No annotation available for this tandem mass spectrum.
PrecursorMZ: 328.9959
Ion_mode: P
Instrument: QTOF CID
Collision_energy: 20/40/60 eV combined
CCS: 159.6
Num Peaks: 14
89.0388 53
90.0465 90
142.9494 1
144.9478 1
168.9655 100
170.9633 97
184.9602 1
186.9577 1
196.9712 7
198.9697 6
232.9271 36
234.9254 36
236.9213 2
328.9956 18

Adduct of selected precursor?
[M+H]+
Which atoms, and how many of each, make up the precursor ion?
C12H14BrN2O2S+
Which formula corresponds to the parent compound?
C12H13BrN2O2S
Hydrogen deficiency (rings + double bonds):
7
Structural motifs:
benzene ring, pyrazole, aryl bromide
Give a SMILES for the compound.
Cc1cc(C)n(S(=O)(=O)c2ccc(Br)cc2C)n1
